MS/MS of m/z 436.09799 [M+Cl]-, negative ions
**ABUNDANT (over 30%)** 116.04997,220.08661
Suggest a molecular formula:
C22H16FN5O2
Give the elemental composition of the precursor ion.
C22H16ClFN5O2-
Deduced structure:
NC(=O)c1cc(NC(=O)c2cn(-c3ccccc3)nc2-c2ccncc2)ccc1F
MS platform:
Orbitrap ID-X
Collision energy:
60% (normalized)
